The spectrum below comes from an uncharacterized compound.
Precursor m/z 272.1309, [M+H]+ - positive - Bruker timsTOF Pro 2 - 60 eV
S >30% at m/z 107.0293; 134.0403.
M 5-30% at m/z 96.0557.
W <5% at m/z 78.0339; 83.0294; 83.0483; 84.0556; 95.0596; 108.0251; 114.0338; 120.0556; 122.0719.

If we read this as [M+H]+, the neutral should be 272.1309 - 1.0073 = 271.1236 Da.
How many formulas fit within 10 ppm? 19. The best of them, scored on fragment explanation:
C14H14FN5 +1.1 ppm, 100%
C7H22N5O2PS +1.6 ppm, 60%
C13H21NO3S -2.2 ppm, 62%
C11H15F2N5O -3.1 ppm, 99%
Tied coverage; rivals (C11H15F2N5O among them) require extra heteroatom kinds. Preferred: C14H14FN5, +1.1 ppm, RDBE 10.
Top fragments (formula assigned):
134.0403 C8H5FN+, loss of C6H10N4
107.0293 C7H4F+, loss of C7H11N5
96.0557 C4H6N3+, loss of C10H9FN2
For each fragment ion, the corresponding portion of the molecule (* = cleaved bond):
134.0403 *Cc1cc(C#N)ccc1F
107.0293 *Cc1cc(*)ccc1F
Final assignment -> 4-fluoro-3-[({5H,6H,7H,8H-[1,2,4]triazolo[1,5-a]pyridin-6-yl}amino)methyl]benzonitrile, C14H14FN5, N#Cc1ccc(F)c(CNC2CCc3ncnn3C2)c1
WARNING: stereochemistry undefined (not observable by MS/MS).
